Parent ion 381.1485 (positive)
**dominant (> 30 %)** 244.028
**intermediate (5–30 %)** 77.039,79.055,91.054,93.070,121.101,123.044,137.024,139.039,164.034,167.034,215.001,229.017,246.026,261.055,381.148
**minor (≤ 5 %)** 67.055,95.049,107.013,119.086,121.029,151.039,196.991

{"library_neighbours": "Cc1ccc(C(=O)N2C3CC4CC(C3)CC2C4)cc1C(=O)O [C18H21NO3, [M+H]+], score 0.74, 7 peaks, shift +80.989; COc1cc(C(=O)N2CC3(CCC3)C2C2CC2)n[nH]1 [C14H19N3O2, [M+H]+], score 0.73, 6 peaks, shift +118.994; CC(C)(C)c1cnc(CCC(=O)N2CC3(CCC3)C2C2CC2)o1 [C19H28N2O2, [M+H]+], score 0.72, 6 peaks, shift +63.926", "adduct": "[M+H]+", "neutral_mass": "380.1406", "candidate_formulas": "C17H22FN4O3P (-0.3 ppm), C18H24N2O5S (+1.7 ppm), C13H22ClF5N4O (+2.6 ppm), C21H18F2N4O (-9.6 ppm); 119 CHNOPSFCl formulas within 10 ppm", "formula": "C18H24N2O5S", "fragments": "244.028 C9H10NO5S+; 121.101 C9H13+; 93.070 C7H9+", "smiles": "COc1ccc(S(N)(=O)=O)c(OC)c1C(=O)N1CC2(CCC2)C1C1CC1", "name": "3-{1-cyclopropyl-2-azaspiro[3.3]heptane-2-carbonyl}-2,4-dimethoxybenzene-1-sulfonamide", "instrument": "Bruker timsTOF Pro 2", "collision_energy": "stepped 20/40/60 eV", "ccs": "186.8"}
